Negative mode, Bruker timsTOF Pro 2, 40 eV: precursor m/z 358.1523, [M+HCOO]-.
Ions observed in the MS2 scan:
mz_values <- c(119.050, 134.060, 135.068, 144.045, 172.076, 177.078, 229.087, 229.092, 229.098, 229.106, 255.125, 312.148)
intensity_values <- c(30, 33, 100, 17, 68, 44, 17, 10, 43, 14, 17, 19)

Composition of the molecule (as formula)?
C16H19N5O2
Any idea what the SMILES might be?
C(=O)(NC)c1cccc(C(=O)N2CCCC2c2nncn2C)c1
